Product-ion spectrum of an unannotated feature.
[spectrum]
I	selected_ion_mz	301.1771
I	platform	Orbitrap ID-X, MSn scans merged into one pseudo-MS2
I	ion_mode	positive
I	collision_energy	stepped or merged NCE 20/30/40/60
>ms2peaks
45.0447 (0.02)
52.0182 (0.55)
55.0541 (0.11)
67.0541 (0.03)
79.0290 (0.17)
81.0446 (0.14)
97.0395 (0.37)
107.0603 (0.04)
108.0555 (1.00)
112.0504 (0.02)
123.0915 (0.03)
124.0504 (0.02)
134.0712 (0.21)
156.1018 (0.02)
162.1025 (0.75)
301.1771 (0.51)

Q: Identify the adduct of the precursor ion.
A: [M+H]+
Q: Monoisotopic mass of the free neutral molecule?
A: 300.1699
Q: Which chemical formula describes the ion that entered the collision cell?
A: C15H21N6O+
Q: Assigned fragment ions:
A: 162.1025 C9H12N3+, 108.0555 C5H6N3+, 97.0395 C4H5N2O+
Q: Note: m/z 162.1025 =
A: C9H12N3+
Q: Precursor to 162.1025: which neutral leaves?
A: C6H9N3O
Q: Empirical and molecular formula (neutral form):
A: C15H20N6O
Q: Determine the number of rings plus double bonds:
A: 9
Q: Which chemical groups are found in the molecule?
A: piperidine; pyrimidine
Q: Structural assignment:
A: CCOc1cc(NC2CCN(c3cnccn3)CC2)ncn1
